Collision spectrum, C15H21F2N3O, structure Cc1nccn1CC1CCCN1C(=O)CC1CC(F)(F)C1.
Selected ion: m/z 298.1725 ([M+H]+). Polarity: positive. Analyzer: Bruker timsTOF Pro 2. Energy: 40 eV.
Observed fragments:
strong (>30%): 84.0810 216.1204
medium (5-30%): 152.1071
weak (<5%): 77.0201 85.0452 105.0515
Collision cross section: 167.2
